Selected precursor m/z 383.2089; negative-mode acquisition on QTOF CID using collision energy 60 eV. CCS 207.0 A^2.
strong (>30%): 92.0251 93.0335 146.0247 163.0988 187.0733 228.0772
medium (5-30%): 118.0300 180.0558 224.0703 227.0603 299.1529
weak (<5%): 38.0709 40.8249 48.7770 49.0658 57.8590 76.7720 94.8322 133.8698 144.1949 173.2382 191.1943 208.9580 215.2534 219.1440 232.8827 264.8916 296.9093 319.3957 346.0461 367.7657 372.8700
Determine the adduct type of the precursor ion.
[M-H]-
State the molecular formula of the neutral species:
C21H28N4O3
Structure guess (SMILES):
CCCCC(=O)N1CCCC(c2n[nH]cc2NC(=O)c2ccc(OC)cc2)C1
